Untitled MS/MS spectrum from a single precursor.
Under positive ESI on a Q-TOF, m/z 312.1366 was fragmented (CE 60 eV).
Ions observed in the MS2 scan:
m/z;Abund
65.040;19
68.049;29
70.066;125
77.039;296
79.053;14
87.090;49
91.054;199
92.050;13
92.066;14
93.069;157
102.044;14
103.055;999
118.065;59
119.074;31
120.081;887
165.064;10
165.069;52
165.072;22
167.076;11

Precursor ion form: [M+H]+
Composition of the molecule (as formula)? C14H21N3O3S
Structure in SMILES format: NC(Cc1ccccc1)C(=O)N1CCC(NS(C)(=O)=O)C1
